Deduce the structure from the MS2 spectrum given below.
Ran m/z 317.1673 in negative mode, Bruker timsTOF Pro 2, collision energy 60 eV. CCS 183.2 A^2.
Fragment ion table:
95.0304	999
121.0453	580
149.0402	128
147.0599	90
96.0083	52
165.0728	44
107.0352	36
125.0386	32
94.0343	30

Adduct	[M-H]-
Formula	C18H23FN2O2
Smiles	CCC(CC)c1cc(CNC(=O)CCc2ccc(F)cc2)on1
